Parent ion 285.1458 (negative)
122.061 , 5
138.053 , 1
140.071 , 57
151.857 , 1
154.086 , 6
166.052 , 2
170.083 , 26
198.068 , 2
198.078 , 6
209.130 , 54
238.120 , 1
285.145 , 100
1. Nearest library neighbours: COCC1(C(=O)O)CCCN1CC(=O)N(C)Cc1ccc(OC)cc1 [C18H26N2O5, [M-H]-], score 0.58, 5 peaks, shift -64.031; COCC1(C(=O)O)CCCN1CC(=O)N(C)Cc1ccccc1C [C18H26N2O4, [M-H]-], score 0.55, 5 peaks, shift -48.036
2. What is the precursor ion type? [M-H]-
3. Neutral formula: C13H22N2O5
4. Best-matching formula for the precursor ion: C13H21N2O5-
5. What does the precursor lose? C4H9NO (morpholine) to 198.078
6. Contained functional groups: carboxylic acid, amide, methoxy, tertiary amine, morpholine, pyrrolidine
7. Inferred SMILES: COCC1(C(=O)O)CCCN1CC(=O)N1CCOCC1
8. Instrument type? Bruker timsTOF Pro 2
9. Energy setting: 20 eV
10. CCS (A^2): 177.4
